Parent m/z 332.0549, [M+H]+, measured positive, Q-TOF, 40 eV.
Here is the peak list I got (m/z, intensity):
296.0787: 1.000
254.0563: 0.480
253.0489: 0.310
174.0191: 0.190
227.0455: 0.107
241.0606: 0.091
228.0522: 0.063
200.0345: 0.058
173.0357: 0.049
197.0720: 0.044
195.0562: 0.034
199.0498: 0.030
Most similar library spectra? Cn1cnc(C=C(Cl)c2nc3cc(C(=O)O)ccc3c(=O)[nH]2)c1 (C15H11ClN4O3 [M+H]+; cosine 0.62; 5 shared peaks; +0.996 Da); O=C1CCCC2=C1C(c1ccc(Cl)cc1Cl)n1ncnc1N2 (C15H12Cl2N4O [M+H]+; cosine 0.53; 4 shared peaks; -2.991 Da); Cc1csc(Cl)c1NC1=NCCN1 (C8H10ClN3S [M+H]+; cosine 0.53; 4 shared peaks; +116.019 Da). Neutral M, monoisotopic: 331.0472. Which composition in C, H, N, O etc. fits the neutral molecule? C14H10ClN5O3. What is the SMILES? Cn1nncc1C=C(Cl)c1nc2cc(C(=O)O)ccc2c(=O)[nH]1. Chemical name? 2-[1-chloro-2-(1-methyl-1H-1,2,3-triazol-5-yl)ethenyl]-4-oxo-3,4-dihydroquinazoline-7-carboxylic acid.
